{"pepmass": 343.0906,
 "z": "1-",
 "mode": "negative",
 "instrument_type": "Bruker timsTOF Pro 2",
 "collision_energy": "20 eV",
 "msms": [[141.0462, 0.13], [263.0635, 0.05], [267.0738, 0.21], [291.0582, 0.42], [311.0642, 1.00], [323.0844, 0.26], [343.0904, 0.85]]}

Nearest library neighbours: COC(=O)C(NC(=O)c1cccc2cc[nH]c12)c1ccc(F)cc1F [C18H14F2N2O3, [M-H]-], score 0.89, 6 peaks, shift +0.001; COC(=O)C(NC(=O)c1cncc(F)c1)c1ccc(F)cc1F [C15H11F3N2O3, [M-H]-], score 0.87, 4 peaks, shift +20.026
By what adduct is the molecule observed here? [M-H]-
Best-fit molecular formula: C18H14F2N2O3
Product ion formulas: 323.0844 C18H12FN2O3-, 311.0642 C17H9F2N2O2-, 267.0738 C16H9F2N2-, 141.0462 C9H5N2-
Which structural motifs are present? ester, amide, methoxy, benzene ring, indole, aryl fluoride
Proposed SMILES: COC(=O)C(NC(=O)c1cccc2[nH]ccc12)c1ccc(F)cc1F
